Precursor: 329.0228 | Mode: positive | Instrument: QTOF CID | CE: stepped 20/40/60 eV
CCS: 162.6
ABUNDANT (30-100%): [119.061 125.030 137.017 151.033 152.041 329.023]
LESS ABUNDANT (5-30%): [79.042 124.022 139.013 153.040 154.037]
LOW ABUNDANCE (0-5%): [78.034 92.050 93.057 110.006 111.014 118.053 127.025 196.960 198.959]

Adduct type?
[M+H]+
Fragment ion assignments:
196.960 C7H3NO2S2+; 152.041 C7H8N2S+; 137.017 C6H5N2S+; 125.030 C6H7NS+; 124.022 C6H6NS+; 119.061 C7H7N2+; 118.053 C7H6N2+; 79.042 C5H5N+
What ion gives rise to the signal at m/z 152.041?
C7H8N2S+
Anyone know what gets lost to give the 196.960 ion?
C6H8F2N
Molecular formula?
C13H10F2N2O2S2
IHD?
9
Enter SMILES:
O=S(=O)(c1ccc(F)cc1F)N1CCSc2ccncc21
